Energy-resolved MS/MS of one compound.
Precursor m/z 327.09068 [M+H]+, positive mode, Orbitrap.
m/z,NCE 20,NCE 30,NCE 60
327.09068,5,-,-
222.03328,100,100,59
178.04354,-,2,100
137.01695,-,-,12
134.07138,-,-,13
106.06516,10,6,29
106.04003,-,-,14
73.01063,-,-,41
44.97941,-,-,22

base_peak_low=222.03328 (C9H8N3O2S+); base_peak_high=178.04354 (C8H8N3S+)
{"fragments": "222.03328 C9H8N3O2S+; 178.04354 C8H8N3S+; 106.06516 C7H8N+", "formula": "C16H14N4O2S", "smiles": "C(=O)(OC(C)c1ccncc1)c1sc(-c2ncccn2)nc1C"}
